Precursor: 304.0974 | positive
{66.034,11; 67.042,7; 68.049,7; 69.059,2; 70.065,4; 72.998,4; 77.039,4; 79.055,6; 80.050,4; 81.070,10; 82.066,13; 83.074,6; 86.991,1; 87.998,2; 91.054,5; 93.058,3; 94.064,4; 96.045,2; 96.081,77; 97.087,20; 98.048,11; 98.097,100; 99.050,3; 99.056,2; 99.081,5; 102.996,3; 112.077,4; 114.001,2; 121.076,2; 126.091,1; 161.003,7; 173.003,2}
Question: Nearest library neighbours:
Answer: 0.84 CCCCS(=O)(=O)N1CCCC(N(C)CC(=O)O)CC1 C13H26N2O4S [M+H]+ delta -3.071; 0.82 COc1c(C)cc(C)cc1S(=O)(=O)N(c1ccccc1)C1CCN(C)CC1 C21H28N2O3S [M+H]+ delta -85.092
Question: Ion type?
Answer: [M+H]+
Question: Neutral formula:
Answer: C11H17N3O5S
Question: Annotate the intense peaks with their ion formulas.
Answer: 98.097 C6H12N+; 98.048 C4H6N2O+; 96.081 C6H10N+; 82.066 C5H8N+; 81.070 C6H9+; 68.049 C4H6N+; 67.042 C4H5N+; 66.034 C4H4N+
Question: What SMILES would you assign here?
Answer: CCC1(C(=O)O)CCCN1S(=O)(=O)c1c(N)noc1C
Question: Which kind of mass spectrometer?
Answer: Bruker timsTOF Pro 2
Question: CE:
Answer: 60 eV
Question: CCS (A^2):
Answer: 161.8
